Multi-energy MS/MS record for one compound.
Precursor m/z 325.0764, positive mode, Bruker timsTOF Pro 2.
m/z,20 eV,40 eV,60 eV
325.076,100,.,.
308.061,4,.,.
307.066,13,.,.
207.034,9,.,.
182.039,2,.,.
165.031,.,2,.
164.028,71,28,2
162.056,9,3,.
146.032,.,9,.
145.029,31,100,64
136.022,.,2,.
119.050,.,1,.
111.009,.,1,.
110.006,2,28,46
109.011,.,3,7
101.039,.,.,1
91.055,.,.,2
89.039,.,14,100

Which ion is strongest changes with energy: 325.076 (C16H13N4O2S+) at the low end, 89.039 (C7H5+) at the high end.
ADDUCT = [M+H]+
FRAGMENTS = 307.066 C16H11N4OS+, 164.028 C7H6N3S+, 145.029 C9H5O2+, 89.039 C7H5+
FORMULA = C16H12N4O2S
SMILES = O=C(NCc1nc(-c2cccs2)n[nH]1)c1cc2ccccc2o1
